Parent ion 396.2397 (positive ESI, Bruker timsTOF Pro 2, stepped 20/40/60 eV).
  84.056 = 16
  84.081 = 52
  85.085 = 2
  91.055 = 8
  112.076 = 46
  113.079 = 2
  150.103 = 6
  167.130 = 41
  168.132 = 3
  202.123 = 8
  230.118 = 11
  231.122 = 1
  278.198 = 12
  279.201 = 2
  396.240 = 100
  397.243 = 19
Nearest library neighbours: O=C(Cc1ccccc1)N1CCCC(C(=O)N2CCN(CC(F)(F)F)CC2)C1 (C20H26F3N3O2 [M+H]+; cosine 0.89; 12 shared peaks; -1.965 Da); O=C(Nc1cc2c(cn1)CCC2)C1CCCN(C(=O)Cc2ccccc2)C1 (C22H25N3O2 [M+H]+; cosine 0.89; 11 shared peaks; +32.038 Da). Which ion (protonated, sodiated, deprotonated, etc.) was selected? [M+H]+. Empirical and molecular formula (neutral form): C22H29N5O2. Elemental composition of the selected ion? C22H30N5O2+. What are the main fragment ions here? 278.198 C14H24N5O+; 167.130 C8H15N4+; 112.076 C6H10NO+; 84.081 C5H10N+; 84.056 C3H6N3+. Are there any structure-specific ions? 91.055 = benzyl/tropylium; 84.081 = tetrahydropyridinium (piperidine type). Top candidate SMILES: n1[nH]c(C)nc1C1CCCCN1C(=O)C1CCCN(C(=O)Cc2ccccc2)C1. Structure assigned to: 1-{3-[2-(5-methyl-1H-1,2,4-triazol-3-yl)piperidine-1-carbonyl]piperidin-1-yl}-2-phenylethan-1-one.
